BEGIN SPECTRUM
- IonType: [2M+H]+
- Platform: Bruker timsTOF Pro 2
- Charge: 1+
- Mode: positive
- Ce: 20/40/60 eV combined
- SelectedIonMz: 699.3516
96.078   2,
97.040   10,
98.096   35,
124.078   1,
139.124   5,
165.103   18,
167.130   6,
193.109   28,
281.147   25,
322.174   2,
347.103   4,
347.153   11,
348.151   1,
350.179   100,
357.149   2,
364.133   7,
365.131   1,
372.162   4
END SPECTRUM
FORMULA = C17H21F2N5O
PRECURSOR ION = C34H43F4N10O2+
FRAGMENTS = 350.179 C17H22F2N5O+, 139.124 C8H15N2+, 98.096 C6H12N+
SMILES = O=C(NCCc1ccc(F)c(F)c1)N1CCC(Cn2ccnn2)CC1
